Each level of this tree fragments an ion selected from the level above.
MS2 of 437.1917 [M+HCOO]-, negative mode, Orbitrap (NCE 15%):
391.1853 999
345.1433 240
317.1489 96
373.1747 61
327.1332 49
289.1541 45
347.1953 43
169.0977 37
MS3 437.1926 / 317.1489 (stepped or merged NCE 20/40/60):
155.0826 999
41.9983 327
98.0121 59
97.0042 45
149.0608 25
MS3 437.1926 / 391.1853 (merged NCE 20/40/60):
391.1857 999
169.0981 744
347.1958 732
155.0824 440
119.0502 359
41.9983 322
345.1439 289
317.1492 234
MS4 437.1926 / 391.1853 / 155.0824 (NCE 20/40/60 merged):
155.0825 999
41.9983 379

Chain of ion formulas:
C21H29N2O8-, minus C4H8O4 gives C17H21N2O4-
C21H29N2O8-, minus CH2O2 gives C20H27N2O6-, minus C13H16O4 gives C7H11N2O2-
Q: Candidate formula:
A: C20H28N2O6
Q: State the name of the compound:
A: JPM-OEt
Q: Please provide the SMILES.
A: CCOC(=O)C1OC1C(=O)NC(CC(C)C)C(=O)NCCc1ccc(O)cc1
